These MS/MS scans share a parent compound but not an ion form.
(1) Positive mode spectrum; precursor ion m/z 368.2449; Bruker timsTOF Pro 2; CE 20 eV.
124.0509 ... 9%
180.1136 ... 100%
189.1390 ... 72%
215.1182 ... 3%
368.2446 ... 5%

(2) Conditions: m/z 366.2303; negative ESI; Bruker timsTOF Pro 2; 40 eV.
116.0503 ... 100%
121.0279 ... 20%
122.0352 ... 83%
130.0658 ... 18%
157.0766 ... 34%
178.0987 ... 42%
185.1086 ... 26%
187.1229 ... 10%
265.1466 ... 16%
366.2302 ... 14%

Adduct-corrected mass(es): 367.2376 from 368.2449 as [M+H]+; 367.2376 from 366.2303 as [M-H]-.
Deduce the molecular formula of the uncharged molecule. C21H29N5O. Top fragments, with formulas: from the [M-H]- precursor, 185.1086 C12H13N2-, 178.0987 C9H12N3O-, 157.0766 C10H9N2-, 122.0352 C5H4N3O-, 116.0503 C8H6N-. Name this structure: N-[1-(butan-2-yl)-5-methyl-1H-pyrazol-4-yl]-1H,2H,3H,4H,5H,11H,11aH-[1,4]diazepino[1,2-a]indole-2-carboxamide. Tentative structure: CCC(C)n1ncc(NC(=O)N2CCCN3c4ccccc4CC3C2)c1C.
